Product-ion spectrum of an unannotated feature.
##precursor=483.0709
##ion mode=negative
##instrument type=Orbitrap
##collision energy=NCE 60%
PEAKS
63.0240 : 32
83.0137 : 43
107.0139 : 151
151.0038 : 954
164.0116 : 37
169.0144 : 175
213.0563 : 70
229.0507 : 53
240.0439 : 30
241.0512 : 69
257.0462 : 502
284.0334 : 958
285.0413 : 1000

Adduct [M+Cl]- -> M = 483.0709 - 34.9694 = 448.1015 Da
Only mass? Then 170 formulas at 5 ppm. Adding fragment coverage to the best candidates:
C22H24O6S2 +0.2 ppm, 100%
C20H18F2N4O4S -0.4 ppm, 100%
C22H16N4O7 -0.9 ppm, 100%
C21H20O11 +2.1 ppm, 100%
Tied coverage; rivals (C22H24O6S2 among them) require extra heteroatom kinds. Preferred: C21H20O11, +2.1 ppm, RDBE 12.
Main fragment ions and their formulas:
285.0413 C15H9O6-, loss of C6H11ClO5
284.0334 C15H8O6-, loss of C6H12ClO5
257.0462 C14H9O5-, loss of C7H11ClO6
241.0512 C14H9O4-, loss of C7H11ClO7
164.0116 C8H4O4-, loss of C13H16ClO7
151.0038 C7H3O4-, loss of C14H17ClO7; flavonoid A-ring RDA ion (1,3A-)
107.0139 C6H3O2-, loss of C15H17ClO9
83.0137 C4H3O2-, loss of C17H17ClO9
63.0240 C5H3-, loss of C16H17ClO11
Final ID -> c12c(O)cc(OC3OC(CO)C(O)C(O)C3O)cc1oc(-c1ccc(O)cc1)c(O)c2=O | C21H20O11
Is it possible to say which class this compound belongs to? Phenylpropanoids and polyketides > Flavonoids > Flavonoid glycosides
Biological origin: Sedum sarmentosum, Maclura pomifera and others
